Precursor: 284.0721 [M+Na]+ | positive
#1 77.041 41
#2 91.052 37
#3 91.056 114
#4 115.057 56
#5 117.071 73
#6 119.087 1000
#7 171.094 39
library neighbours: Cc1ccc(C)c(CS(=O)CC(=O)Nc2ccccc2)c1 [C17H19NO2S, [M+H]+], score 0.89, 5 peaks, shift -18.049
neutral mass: 261.0823
formula: C14H15NO2S
smiles: Cc1ccc(C)c(CS(=O)(=O)c2ccccn2)c1
instrument: Bruker timsTOF Pro 2
collision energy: 40 eV
ccs: 157.9
